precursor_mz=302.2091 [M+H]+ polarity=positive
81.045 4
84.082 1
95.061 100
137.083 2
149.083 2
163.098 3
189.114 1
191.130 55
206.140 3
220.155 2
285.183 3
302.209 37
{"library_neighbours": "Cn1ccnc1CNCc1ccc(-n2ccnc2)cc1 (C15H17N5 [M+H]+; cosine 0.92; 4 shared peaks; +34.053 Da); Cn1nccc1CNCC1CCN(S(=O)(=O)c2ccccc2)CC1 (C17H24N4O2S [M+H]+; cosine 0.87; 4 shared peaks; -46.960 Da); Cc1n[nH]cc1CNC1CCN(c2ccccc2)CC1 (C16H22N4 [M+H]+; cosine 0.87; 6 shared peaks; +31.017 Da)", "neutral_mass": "301.2015", "candidate_formulas": "C15H23N7 (+1.1 ppm), C12H24FN7O (-2.7 ppm), C14H28ClN5 (-5.0 ppm), C14H27N3O4 (+5.5 ppm), C19H27NO2 (-7.8 ppm); 8 CHNOPSFCl formulas within 10 ppm", "formula": "C15H23N7", "smiles": "CNc1cc(N2CCCC2CNCc2cnn(C)c2)ncn1", "instrument": "Bruker timsTOF Pro 2", "collision_energy": "stepped 20/40/60 eV", "ccs": "172.7"}
